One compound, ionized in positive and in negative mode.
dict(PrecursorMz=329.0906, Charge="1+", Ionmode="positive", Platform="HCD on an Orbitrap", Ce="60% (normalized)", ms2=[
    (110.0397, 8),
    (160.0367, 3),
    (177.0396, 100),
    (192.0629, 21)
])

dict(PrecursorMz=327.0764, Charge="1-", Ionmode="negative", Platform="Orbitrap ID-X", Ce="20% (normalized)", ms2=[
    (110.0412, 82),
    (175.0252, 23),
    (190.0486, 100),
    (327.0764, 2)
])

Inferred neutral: 328.0833 from 329.0906 as [M+H]+, 328.0837 from 327.0764 as [M-H]-
{"formula": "C15H12F4N2O2", "fragments": "from the [M-H]- precursor, 190.0486 C8H7F3NO-, 175.0252 C7H4F3NO-, 110.0412 C6H5FN-", "smiles": "COc1ccc(C(F)(F)F)cc1NC(=O)Nc1ccccc1F"}
